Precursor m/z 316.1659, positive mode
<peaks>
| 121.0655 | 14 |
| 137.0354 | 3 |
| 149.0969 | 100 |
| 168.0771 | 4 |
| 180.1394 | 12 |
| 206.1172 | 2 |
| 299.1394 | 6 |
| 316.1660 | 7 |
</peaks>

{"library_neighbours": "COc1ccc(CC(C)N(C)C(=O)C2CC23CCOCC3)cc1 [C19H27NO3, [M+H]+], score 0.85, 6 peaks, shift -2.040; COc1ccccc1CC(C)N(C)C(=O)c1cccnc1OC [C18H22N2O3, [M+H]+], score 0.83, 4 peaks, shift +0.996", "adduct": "[M+H]+", "candidate_formulas": "C17H21N3O3 (+1.1 ppm), C14H25ClF3NO (+3.0 ppm), C9H25N5O5S (+3.1 ppm), C11H22N7O2P (+4.3 ppm), C14H25N3O3S (-9.6 ppm); 34 CHNOPSFCl formulas within 10 ppm", "formula": "C17H21N3O3", "fragments": "299.1394 C17H19N2O3+, 180.1394 C11H18NO+, 168.0771 C7H10N3O2+, 149.0969 C10H13O+, 121.0655 C8H9O+", "diagnostic_ions": "121.0655 = methoxybenzyl", "rdbe": "9", "smiles": "COc1ccc(CC(C)N(C)C(=O)c2cc(C(N)=O)c[nH]2)cc1", "instrument": "Bruker timsTOF Pro 2", "collision_energy": "20 eV", "ccs": "171.1"}
